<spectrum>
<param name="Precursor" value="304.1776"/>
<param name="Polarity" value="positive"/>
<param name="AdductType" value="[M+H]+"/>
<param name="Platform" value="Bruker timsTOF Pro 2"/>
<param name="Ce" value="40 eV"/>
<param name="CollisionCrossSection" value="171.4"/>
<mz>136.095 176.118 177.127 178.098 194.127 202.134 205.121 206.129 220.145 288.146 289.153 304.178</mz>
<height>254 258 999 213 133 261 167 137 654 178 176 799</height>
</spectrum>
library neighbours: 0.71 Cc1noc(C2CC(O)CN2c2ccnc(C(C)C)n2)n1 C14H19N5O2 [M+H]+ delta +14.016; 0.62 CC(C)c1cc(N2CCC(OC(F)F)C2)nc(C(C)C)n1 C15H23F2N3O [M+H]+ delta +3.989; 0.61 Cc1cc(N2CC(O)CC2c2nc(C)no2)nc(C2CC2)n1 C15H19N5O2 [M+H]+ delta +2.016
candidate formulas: C12H22FN5O3 (-1.1 ppm), C15H21N5O2 (+2.6 ppm), C10H21F4N5O (+6.9 ppm); 14 CHNOPSFCl formulas within 10 ppm
formula: C15H21N5O2
neutral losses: CH3 (a methyl radical) to 289.153
groups: alcohol, pyrrolidine, pyrimidine
smiles: C1C(O)CN(c2ccnc(C(C)(C)C)n2)C1c1nc(C)no1
name: (3S,5R)-1-(2-tert-butylpyrimidin-4-yl)-5-(3-methyl-1,2,4-oxadiazol-5-yl)pyrrolidin-3-ol
